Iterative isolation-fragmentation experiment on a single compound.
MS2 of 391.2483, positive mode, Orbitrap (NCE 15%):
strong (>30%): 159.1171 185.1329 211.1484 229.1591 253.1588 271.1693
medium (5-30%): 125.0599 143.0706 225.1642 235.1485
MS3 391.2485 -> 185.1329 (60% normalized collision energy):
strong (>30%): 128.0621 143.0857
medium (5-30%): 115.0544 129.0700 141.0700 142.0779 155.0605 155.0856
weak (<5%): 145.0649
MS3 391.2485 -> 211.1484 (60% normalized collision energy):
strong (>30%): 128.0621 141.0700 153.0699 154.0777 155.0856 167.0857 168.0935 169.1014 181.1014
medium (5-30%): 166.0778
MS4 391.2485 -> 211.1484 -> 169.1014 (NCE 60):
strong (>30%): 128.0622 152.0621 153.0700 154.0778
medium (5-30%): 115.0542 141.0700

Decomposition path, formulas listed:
C23H35O5+ -(C9H18O5)-> C14H17+
C23H35O5+ -(C7H16O5)-> C16H19+ -(C3H6)-> C13H13+
ADDUCT: [M+H-H2O]+
FORMULA: C23H36O6
CLASS: Organic acids and derivatives > Hydroxy acids and derivatives > Medium-chain hydroxy acids and derivatives
NP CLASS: Polyketides > Cyclic polyketides
SMILES: CCC(C)C(=O)OC1CCC=C2C=CC(C)C(CCC(O)CC(O)CC(=O)O)C21
NAME: Mevinic acid
MAIN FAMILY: Trichocomaceae
